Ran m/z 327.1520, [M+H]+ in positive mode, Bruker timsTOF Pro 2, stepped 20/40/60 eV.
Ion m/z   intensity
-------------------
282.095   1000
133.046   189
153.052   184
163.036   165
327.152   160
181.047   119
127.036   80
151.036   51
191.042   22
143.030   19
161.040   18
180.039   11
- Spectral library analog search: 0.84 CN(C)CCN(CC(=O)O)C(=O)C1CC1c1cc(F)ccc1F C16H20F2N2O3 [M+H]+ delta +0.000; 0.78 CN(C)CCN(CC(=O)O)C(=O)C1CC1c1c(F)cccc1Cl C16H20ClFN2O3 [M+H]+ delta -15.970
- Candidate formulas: C16H20F2N2O3 (+1.6 ppm), C14H25F2O4P (-3.5 ppm), C13H27ClN2O3S (+5.0 ppm), C12H16F2N8O (+9.8 ppm); 43 CHNOPSFCl formulas within 10 ppm
- State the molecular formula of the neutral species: C16H20F2N2O3
- Top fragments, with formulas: 282.095 C14H14F2NO3+; 181.047 C10H7F2O+; 163.036 C10H5F2+; 153.052 C9H7F2+; 127.036 C7H5F2+
- List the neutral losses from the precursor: C2H7N (dimethylamine or ethylamine) to 282.095
- So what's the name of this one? 2-{1-[2-(2,3-difluorophenyl)cyclopropyl]-N-[2-(dimethylamino)ethyl]formamido}acetic acid
- Elucidated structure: CN(C)CCN(CC(=O)O)C(=O)C1CC1c1cccc(F)c1F
